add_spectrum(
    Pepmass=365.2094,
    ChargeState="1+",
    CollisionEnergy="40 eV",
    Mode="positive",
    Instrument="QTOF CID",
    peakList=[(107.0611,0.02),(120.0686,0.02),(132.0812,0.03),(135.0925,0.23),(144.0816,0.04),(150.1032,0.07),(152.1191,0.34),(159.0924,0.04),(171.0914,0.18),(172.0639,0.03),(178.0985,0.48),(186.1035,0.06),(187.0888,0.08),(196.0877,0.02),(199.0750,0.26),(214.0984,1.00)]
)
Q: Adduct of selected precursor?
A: [M+H]+
Q: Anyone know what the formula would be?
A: C20H24N6O
Q: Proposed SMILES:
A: Cc1ccc(-n2cc(NC(=O)N3CCC(c4ncc[nH]4)CC3)cn2)c(C)c1
